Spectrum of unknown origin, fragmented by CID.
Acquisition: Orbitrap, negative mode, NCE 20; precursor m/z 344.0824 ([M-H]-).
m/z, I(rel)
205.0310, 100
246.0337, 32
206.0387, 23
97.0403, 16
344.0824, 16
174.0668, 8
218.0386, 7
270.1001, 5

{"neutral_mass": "345.0896", "precursor_ion": "C15H14N5O3S-", "fragments": "246.0337 C11H8N3O2S-, 218.0386 C10H8N3OS-, 206.0387 C9H8N3OS-, 97.0403 C4H5N2O-", "formula": "C15H15N5O3S", "rdbe": "11", "groups": "amide; phenol; thioether; benzene ring", "smiles": "Cc1cc(NC(=O)CSc2nnc(-c3ccc(O)cc3)n2C)no1"}
